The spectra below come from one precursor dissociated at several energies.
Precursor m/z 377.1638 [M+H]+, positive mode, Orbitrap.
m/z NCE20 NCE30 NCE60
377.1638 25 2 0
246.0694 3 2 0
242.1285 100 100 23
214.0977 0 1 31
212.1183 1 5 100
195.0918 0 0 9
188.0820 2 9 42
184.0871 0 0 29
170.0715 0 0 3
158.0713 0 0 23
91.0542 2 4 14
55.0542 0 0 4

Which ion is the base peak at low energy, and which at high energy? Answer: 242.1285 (C14H16N3O+) and 212.1183 (C13H14N3+), respectively.
{"fragments": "242.1285 C14H16N3O+, 214.0977 C12H12N3O+, 212.1183 C13H14N3+, 188.0820 C10H10N3O+, 184.0871 C11H10N3+, 158.0713 C9H8N3+", "formula": "C18H24N4O3S", "smiles": "CN(C1CCCN(c2nc3c(cc2C#N)COCC3)C1)S(=O)(=O)C1CC1"}
